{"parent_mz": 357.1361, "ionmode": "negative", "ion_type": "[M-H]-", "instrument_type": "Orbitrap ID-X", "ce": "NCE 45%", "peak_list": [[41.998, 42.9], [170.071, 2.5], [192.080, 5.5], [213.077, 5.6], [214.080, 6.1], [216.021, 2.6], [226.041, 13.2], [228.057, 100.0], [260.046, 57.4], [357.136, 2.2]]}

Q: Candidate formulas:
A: C13H20ClFN8O (+0.3 ppm), C18H19FN4O3 (-2.1 ppm), C9H21F2N8O3P (-2.4 ppm), C13H22N6O4S (+2.9 ppm), C20H23ClN2O2 (-4.0 ppm); 42 CHNOPSFCl formulas within 5 ppm
Q: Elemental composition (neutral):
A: C20H23ClN2O2
Q: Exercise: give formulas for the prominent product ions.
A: 228.057 C14H11ClN-; 226.041 C14H9ClN-; 41.998 CNO-
Q: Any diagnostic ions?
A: 41.998 = cyanate
Q: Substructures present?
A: amide, alcohol, benzene ring, indole, aryl chloride
Q: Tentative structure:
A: CC(C(=O)NC(CO)C(C)C)c1ccc2c(c1)[nH]c1ccc(Cl)cc12
